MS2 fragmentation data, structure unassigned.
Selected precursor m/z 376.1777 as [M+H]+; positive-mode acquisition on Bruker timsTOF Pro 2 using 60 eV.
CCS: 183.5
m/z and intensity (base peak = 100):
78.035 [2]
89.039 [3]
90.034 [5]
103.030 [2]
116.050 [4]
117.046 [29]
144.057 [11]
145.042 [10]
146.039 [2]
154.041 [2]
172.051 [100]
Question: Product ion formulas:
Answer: 172.051 C9H6N3O+, 144.057 C8H6N3+, 117.046 C7H5N2+
Question: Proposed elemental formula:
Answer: C21H21N5O2
Question: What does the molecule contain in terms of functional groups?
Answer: amide, lactam, benzene ring, pyridine, pyrazole
Question: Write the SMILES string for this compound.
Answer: CN(C(=O)c1cccnc1-n1cccn1)C1CCCN(c2ccccc2)C1=O
Question: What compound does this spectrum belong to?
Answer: N-methyl-N-(2-oxo-1-phenylpiperidin-3-yl)-2-(1H-pyrazol-1-yl)pyridine-3-carboxamide
